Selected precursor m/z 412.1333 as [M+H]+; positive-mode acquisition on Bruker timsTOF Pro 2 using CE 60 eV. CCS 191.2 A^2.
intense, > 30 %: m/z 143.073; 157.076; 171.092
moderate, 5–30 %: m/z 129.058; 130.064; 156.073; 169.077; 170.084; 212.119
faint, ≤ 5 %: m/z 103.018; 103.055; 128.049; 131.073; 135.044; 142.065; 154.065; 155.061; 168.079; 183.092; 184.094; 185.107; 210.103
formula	C21H21N3O4S
name	methyl 3-{[4-(isoquinolin-4-yl)piperazin-1-yl]sulfonyl}benzoate
smiles	O=S(=O)(c1cccc(C(=O)OC)c1)N1CCN(c2cncc3ccccc23)CC1
